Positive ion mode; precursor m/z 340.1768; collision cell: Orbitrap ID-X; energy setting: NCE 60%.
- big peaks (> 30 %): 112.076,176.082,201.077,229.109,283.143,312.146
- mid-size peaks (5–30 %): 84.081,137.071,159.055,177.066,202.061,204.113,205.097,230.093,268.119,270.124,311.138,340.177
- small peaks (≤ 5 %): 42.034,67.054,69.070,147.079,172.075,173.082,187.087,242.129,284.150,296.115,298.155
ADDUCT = [M+H]+
FORMULA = C18H21N5O2
NAME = 2-[(6-ethoxy-4-methylquinazolin-2-yl)amino]-5-ethyl-6-methylpyrimidin-4(1H)-one
SMILES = CCOc1ccc2nc(Nc3nc(=O)c(CC)c(C)[nH]3)nc(C)c2c1
